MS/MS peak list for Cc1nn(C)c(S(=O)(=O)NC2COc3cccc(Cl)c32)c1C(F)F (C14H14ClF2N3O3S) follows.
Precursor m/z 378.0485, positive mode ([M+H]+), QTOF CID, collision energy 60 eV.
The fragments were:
strong (>30%): 97.076 127.067 145.057 147.073
medium (5-30%): 79.981 86.040 105.038 125.016 131.041 143.061 226.049
weak (<5%): 146.066
Ion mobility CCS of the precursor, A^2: 171.5
